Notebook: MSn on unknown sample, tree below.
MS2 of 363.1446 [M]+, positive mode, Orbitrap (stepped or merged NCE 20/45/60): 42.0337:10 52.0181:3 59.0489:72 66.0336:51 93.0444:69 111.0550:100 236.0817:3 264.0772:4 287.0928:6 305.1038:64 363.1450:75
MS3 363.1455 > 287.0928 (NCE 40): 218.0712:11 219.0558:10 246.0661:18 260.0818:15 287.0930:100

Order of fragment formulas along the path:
C20H19N4O3+ -(C3H8O2)-> C17H11N4O+
Molecular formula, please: C20H19N4O3+
Class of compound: Naphthalenes
Assigned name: Sepantronium
Structure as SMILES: COCCn1c2c([n+](Cc3cnccn3)c1C)C(=O)c1ccccc1C2=O
